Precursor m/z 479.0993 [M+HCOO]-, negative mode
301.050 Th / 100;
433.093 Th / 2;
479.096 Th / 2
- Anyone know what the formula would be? C17H18N6O6S
- Groups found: alcohol; nitro; thioether; benzene ring; imidazole; pyrimidine
- Name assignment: NBTGR
- Deduced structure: Nc1nc(SCc2ccc([N+](=O)[O-])cc2)c2ncn(C3OC(CO)C(O)C3O)c2n1
- MS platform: Orbitrap ID-X
- CE: NCE 15%
